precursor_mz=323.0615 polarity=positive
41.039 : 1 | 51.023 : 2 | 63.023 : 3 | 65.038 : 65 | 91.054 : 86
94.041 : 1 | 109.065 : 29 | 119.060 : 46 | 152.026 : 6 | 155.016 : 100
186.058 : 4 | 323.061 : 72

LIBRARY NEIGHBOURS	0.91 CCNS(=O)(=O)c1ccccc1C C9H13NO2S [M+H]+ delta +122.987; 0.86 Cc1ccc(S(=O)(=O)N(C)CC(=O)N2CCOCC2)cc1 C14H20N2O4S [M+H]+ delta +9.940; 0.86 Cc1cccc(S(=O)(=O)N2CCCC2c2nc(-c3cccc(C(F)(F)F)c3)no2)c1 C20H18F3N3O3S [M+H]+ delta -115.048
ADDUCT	[M+H]+
FORMULA	C15H15ClN2O2S
FRAGMENTS	155.016 C7H7O2S+; 152.026 C8H7ClN+; 119.060 C7H7N2+; 91.054 C7H7+
SMILES	CN=C(NS(=O)(=O)c1ccc(C)cc1)c1ccc(Cl)cc1
NAME	(E)-4-chloro-N-methyl-N'-tosylbenzimidamide
INSTRUMENT	Orbitrap ID-X, MSn scans merged into one pseudo-MS2
COLLISION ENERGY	merged NCE 15/20/30/40/60
